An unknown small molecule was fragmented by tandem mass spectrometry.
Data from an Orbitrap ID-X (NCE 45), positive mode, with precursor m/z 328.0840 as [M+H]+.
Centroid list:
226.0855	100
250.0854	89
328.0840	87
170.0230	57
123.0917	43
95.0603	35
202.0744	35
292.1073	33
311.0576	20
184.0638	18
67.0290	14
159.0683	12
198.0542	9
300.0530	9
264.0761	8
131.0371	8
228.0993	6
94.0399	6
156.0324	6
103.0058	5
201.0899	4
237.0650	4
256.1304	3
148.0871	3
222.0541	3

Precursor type [M+H]+; M(neutral) = 328.0840 - 1.0073 = 327.0767 Da.
Accurate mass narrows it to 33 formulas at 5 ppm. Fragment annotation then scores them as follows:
C12H15Cl2N7 +0.4 ppm, 92%
C12H14ClF4N3O +1.7 ppm, 89%
C10H11ClFN9O +2.5 ppm, 94%
Result: C12H15Cl2N7 (+0.4 ppm, RDBE 8). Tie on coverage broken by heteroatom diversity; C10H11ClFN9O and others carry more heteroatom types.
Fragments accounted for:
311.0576 C12H13Cl2N6+, loss of ammonia (H3N)
300.0530 C10H12Cl2N7+, loss of ethylene (C2H4)
292.1073 C12H15ClN7+, loss of hydrogen chloride (ClH)
264.0761 C10H11ClN7+, loss of C2H5Cl
228.0993 C10H10N7+, loss of C2H6Cl2
201.0899 C8H14ClN4+, loss of C4H2ClN3
184.0638 C8H11ClN3+, loss of C4H5ClN4
156.0324 C6H7ClN3+, loss of C6H9ClN4
94.0399 C4H4N3+, loss of C8H12Cl2N4
These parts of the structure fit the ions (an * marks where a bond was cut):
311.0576 *c1nc(Cl)cc(Nc2nc(Cl)cc(N(CC)CC)n2)n1
201.0899 *Nc1nc(Cl)cc(N(CC)CC)n1
184.0638 *c1nc(Cl)cc(N(CC)CC)n1
94.0399 *c1cc(*)nc(N)n1
The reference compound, CCN(CC)c1cc(Cl)nc(Nc2cc(Cl)nc(N)n2)n1, has the formula C12H15Cl2N7.
